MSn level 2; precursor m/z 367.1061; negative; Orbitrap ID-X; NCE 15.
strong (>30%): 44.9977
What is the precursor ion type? [M+HCOO]-
Elemental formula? C16H19ClN2O3
Unsaturation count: 8
Translate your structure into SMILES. CNC(=O)C1CN(C(=O)c2c(Cl)cccc2OCC2CC2)C1
